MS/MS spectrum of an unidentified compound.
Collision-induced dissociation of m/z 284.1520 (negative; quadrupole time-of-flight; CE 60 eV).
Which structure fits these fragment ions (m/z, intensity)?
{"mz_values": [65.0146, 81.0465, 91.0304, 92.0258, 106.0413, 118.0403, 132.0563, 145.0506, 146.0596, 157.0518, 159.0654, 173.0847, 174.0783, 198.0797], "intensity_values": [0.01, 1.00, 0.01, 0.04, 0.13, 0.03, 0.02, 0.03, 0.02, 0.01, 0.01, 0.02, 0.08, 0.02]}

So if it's [M-H]-, the molecule itself is 284.1520 + 1.0073 = 285.1593 Da.
Only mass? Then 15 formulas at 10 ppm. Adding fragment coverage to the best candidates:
C15H19N5O +1.1 ppm, 99%
C12H20FN5O2 -2.9 ppm, 90%
C13H24N3O2P -4.7 ppm, 97%
C14H24ClN3O -5.3 ppm, 91%
C10H25FN3O3P -8.7 ppm, 79%
Tied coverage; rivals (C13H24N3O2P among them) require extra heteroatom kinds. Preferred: C15H19N5O, +1.1 ppm, RDBE 9.
Major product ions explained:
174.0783 C8H8N5-, loss of C7H10O
145.0506 C7H5N4-, loss of C8H13NO
106.0413 C5H4N3-, loss of C10H14N2O
92.0258 C4H2N3-, loss of C11H16N2O
81.0465 C4H5N2-, loss of C11H13N3O
Pretty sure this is Cc1nccn1-c1cncc(NC2CCOC2C2CC2)n1 - formula checks out as C15H19N5O.
